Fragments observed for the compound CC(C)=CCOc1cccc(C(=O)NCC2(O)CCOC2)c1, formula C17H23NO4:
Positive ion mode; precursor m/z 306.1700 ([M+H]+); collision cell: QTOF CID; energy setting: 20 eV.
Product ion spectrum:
MZ = 189.0918, h = 100, label = C12H13O2+
MZ = 121.0290, h = 62, label = C7H5O2+
MZ = 306.1708, h = 36, label = C17H24NO4+
MZ = 83.0499, h = 27, label = C5H7O+
MZ = 288.1605, h = 23, label = C17H22NO3+
MZ = 220.0974, h = 5, label = C12H14NO3+
MZ = 82.0657, h = 4, label = C5H8N+
MZ = 100.0763, h = 4, label = C5H10NO+
Collision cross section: 180.8
